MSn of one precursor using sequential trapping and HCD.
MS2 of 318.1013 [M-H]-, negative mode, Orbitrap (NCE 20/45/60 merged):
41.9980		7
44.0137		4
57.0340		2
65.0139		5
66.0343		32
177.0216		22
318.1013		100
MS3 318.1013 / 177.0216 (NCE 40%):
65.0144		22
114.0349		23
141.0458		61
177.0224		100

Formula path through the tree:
C16H17ClN3O2-, minus C7H11NO2 gives C9H6ClN2-
formula	C16H18ClN3O2
smiles	CC1COCCN(C(=O)c2cc(-c3ccccc3Cl)n[nH]2)C1
